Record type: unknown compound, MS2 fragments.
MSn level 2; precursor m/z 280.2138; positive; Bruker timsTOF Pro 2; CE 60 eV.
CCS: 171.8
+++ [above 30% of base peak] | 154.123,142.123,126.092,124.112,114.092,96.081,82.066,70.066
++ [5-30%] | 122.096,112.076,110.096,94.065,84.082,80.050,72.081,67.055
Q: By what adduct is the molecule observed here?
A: [M+H]+
Q: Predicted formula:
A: C14H25N5O
Q: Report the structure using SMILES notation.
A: CC1CN(Cc2nnnn2C(C)(C)C)CC2(CCC2)O1
Q: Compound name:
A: 8-[(1-tert-butyl-1H-1,2,3,4-tetrazol-5-yl)methyl]-6-methyl-5-oxa-8-azaspiro[3.5]nonane
